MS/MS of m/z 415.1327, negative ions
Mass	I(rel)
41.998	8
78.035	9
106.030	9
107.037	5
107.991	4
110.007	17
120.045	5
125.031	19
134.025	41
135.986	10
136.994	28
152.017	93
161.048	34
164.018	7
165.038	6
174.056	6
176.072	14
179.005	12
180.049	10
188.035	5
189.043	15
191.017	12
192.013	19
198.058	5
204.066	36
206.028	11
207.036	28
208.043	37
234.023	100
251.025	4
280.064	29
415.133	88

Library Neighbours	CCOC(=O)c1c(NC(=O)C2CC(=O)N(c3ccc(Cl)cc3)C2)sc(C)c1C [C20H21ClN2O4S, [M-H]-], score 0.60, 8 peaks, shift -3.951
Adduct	[M-H]-
Neutral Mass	416.1406
Formula	C21H24N2O5S
Fragments	234.023 C11H8NO3S-; 152.017 C7H6NOS-; 134.025 C7H4NO2-
Smiles	CCOC(=O)c1cc(CC)sc1NC(=O)C1CC(=O)N(c2ccc(OC)cc2)C1
Instrument	Orbitrap ID-X, MSn scans merged into one pseudo-MS2
Collision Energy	merged NCE 20/40/45/60
